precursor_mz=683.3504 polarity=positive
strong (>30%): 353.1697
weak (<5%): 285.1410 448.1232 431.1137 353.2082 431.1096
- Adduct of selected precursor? [2M+Na]+
- What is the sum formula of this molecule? C16H22N6O2
- Instrument: Bruker timsTOF Pro 2
- Energy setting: 40 eV
- CCS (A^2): 254.7
